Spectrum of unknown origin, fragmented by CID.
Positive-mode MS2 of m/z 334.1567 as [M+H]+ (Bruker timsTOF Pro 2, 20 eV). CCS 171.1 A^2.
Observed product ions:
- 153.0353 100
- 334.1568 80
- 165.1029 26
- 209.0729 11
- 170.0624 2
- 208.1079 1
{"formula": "C17H20FN3O3", "groups": "amide; methoxy; benzene ring; aryl fluoride", "smiles": "COc1cccc(F)c1C(=O)NC1CCC(Cc2nnc(C)o2)C1"}
